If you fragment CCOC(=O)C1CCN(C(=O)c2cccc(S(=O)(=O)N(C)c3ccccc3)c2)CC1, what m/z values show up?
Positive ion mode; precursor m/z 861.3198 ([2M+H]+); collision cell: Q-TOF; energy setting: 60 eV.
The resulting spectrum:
107.0735 20
168.9959 3
210.0920 13
274.0542 100
CCS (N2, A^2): 281.8
